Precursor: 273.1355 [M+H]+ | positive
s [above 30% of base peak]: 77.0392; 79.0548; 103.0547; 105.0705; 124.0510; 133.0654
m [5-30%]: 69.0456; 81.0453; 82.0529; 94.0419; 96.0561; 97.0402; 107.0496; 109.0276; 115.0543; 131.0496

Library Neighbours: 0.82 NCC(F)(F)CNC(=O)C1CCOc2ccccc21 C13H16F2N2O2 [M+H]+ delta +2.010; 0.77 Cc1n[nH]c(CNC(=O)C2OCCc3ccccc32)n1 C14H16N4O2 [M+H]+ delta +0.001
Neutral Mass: 272.1273
Formula: C14H16N4O2
Fragments: 133.0654 C9H9O+; 124.0510 C5H6N3O+; 115.0543 C9H7+; 105.0705 C8H9+; 103.0547 C8H7+; 79.0548 C6H7+; 77.0392 C6H5+; 69.0456 C3H5N2+
Rdbe: 9
Name: 1-(4-hydroxy-2,3-dihydro-1H-inden-1-yl)-3-(1-methyl-1H-pyrazol-4-yl)urea
Smiles: Cn1cc(NC(=O)NC2CCc3c(O)cccc32)cn1
Instrument: Bruker timsTOF Pro 2
Collision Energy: 60 eV
Ccs: 169.5
